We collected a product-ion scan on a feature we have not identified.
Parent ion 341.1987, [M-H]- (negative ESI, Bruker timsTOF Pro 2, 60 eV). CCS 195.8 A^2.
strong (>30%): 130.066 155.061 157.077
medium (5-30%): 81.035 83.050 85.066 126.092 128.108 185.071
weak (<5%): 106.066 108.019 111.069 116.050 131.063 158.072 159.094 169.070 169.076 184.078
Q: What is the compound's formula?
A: C19H26N4O2
Q: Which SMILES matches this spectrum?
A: Cc1ccc(-n2cc(NC(=O)N(C)CC3(O)CCCC3)cn2)c(C)c1
